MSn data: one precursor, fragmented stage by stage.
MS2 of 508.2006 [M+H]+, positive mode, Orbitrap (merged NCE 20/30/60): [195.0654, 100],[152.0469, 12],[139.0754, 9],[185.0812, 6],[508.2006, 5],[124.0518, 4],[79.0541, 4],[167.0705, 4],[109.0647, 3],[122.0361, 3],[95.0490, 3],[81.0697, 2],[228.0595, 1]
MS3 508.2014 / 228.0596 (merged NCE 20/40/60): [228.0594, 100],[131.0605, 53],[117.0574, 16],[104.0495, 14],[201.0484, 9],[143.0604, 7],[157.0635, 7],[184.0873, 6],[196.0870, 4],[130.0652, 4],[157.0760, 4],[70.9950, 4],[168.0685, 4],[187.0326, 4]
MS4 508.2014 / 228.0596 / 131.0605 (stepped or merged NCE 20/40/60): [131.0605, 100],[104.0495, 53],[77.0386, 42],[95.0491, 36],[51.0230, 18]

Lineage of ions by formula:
C26H30N5O4S+, minus C14H20N2O4 gives C12H10N3S+
Q: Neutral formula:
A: C26H29N5O4S
Q: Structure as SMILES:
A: COc1cc(C(=O)Nc2ccccc2-c2cn3c(CN4CCNCC4)csc3n2)cc(OC)c1OC
